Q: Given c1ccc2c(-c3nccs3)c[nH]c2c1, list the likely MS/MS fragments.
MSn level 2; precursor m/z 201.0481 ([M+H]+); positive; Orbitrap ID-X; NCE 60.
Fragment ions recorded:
>30%: m/z 58.995
5-30%: m/z 57.987 116.050 [C8H6N+] 117.057 [C8H7N+] 130.065 142.053 143.061 160.022 168.068 174.038 201.048 [C11H9N2S+]
<5%: m/z 148.022 173.030 200.041 [C11H8N2S+]
